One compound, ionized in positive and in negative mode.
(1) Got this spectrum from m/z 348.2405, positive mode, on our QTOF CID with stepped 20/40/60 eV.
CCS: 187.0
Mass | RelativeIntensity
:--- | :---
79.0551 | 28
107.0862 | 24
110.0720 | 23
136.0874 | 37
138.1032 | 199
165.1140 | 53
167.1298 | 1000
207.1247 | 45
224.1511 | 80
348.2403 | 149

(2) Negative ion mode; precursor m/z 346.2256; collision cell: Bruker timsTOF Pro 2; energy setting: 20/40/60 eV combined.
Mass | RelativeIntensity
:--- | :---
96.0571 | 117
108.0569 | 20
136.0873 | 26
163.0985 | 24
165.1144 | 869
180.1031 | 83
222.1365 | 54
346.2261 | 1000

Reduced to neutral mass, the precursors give 347.2332 from 348.2405 as [M+H]+, 347.2329 from 346.2256 as [M-H]-.
1. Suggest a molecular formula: C18H29N5O2
2. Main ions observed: from the [M-H]- precursor, 222.1365 C10H16N5O-, 180.1031 C10H14NO2-, 165.1144 C8H13N4-, 96.0571 C4H6N3-
3. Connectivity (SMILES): Cc1nc(C2CCCN(C(=O)CNC(=O)CCC3CCCC3)C2)n[nH]1
4. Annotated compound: 3-cyclopentyl-N-{2-[3-(5-methyl-1H-1,2,4-triazol-3-yl)piperidin-1-yl]-2-oxoethyl}propanamide
